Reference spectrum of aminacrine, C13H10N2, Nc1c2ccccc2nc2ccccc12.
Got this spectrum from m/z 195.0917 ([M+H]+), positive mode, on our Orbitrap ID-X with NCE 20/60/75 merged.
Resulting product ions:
s [>30%]: 195.091 [C13H11N2+]
m [5-30%]: 93.057	77.038 [C6H5+]	194.084 [C13H10N2+]	90.034
w [<5%]: 51.023	118.052	178.065 [C13H8N+]	177.057 [C13H7N+]	65.038	151.054	117.044	66.046	92.049	167.073
